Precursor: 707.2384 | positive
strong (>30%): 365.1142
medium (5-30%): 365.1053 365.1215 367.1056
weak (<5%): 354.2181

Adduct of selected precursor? [2M+Na]+. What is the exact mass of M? 342.1249. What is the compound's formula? C15H22N2O5S. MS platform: Bruker timsTOF Pro 2. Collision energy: 20 eV. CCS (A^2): 260.4.
